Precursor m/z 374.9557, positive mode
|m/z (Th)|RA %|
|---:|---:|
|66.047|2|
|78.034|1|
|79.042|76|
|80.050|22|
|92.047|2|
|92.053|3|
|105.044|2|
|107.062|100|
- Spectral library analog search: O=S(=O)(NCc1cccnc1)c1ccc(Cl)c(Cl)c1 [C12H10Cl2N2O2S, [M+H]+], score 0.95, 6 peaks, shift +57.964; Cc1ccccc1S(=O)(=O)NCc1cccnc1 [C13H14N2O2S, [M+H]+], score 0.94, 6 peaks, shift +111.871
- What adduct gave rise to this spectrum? [M+H]+
- Which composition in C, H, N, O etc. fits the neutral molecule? C13H12BrClN2O2S
- Structure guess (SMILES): c1ncccc1CNS(=O)(=O)c1cc(Cl)c(C)cc1Br
- Instrument: Bruker timsTOF Pro 2
- Energy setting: 60 eV
- CCS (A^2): 178.5
